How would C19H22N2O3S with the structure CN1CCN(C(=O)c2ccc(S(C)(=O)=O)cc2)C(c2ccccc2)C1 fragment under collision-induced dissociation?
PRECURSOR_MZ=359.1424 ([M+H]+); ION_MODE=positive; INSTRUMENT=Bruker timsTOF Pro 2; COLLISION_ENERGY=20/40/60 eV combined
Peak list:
{93.0342, 8}
{119.0738, 8}
{121.0293, 44}
{134.0973, 57}
{147.0688, 23}
{183.0117, 49}
{226.0538, 100}
{228.0517, 7}
{359.1426, 42}
CCS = 194.6
